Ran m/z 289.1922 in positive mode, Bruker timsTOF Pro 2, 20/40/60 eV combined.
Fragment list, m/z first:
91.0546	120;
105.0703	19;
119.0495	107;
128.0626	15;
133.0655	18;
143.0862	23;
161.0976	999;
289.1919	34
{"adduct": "[M+H]+", "neutral_mass": "288.1838", "precursor_ion": "C17H25N2O2+", "fragments": "161.0976 C11H13O+; 119.0495 C8H7O+; 91.0546 C7H7+", "formula": "C17H24N2O2", "rdbe": "7", "smiles": "CC1(C)Cc2cc(CN3CCC(C(N)=O)CC3)ccc2O1"}
